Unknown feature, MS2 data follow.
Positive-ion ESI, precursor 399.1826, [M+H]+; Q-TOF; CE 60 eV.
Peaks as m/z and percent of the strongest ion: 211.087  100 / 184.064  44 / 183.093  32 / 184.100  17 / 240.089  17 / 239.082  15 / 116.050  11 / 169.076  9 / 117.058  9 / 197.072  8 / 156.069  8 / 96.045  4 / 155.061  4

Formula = C24H22N4O2
Smiles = O(Cc1cccc(C#N)c1)c1cccc(C=Cc2nc3c(c(=O)[nH]2)CN(C)CC3)c1
